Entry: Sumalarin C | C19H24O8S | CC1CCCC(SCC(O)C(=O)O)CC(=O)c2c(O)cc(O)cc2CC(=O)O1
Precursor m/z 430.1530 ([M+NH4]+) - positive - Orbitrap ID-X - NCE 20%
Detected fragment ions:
m/z                relative abundance
=====================================
245.0846           100
169.0499           41
291.1233           23
123.0805           20
203.0740           8
273.1127           7
413.1270           6
193.0501           5
217.0897           4
99.0805            4
123.0440           3
195.0294           3
81.0698            2
